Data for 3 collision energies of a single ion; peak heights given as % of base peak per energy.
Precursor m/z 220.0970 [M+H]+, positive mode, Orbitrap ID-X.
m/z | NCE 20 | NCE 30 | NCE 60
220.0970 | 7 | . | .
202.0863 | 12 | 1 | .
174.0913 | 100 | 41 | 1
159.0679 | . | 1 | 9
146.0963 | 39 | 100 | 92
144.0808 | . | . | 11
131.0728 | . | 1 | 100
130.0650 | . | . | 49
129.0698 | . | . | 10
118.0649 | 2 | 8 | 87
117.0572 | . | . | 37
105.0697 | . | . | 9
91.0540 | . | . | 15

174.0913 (C11H12NO+) is most intense at low collision energy but is overtaken by 131.0728 (C9H9N+) at high collision energy.
Which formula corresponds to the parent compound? C12H13NO3
Structure, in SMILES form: OC(=O)CN1C(=O)CCCc2ccccc21
